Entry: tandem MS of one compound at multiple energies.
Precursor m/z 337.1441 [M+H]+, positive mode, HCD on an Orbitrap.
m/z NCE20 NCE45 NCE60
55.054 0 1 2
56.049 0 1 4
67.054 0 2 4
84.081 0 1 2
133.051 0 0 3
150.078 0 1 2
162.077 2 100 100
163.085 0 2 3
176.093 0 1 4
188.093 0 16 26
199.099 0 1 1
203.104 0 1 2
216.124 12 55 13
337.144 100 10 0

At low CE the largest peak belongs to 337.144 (C14H21N6O2S+); by high CE, 162.077 (C7H8N5+) is largest.
- Give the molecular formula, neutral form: C14H20N6O2S
- 2D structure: Cn1ncc2c(N3CCC(NS(=O)(=O)C4CC4)CC3)ncnc21
